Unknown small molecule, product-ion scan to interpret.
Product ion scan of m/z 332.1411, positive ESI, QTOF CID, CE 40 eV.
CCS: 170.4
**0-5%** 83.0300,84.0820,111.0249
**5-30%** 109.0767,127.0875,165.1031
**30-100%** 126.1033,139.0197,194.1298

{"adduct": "[M+H]+", "neutral_mass": "331.1332", "formula": "C17H18FN3O3", "groups": "amide; phenol; benzene ring; piperidine; aryl fluoride", "smiles": "O=C(c1c(O)cccc1F)N1CCCC(c2noc(C3CC3)n2)C1"}
